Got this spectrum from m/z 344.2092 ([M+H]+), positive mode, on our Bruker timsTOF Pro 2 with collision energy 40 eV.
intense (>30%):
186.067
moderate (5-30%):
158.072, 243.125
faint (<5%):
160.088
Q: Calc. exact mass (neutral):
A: 343.2008
Q: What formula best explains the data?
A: C18H25N5O2
Q: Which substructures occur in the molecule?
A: amide, tertiary amine, benzene ring, morpholine
Q: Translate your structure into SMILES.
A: Cc1nc(-c2cccc(C(=O)NCC(C)N3CCOCC3C)c2)n[nH]1
